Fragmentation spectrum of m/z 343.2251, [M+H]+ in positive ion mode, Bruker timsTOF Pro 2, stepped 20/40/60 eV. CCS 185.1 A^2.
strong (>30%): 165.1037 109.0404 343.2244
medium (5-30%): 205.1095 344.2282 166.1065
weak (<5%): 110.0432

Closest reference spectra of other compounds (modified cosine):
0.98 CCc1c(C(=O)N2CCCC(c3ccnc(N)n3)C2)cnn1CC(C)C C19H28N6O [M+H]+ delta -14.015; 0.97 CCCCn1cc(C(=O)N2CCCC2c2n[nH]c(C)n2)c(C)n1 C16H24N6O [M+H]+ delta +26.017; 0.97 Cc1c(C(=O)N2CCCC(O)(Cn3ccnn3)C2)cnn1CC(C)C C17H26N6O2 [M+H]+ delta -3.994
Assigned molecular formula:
C18H26N6O
Present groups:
amide, piperidine, pyrazole, pyrimidine
What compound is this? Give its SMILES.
CCCCn1ncc(C(=O)N2CCCC(c3ccnc(N)n3)C2)c1C
